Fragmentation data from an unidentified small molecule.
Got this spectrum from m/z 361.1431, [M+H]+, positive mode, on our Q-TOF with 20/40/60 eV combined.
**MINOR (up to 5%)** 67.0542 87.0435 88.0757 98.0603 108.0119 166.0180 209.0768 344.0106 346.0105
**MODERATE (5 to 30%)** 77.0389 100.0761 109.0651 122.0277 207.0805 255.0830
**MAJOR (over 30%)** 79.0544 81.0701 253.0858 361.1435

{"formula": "C15H24N2O6S", "smiles": "CS(=O)(=O)N(CC(=O)O)CC1CN(C(=O)C2CC2C2CC2)CCO1"}
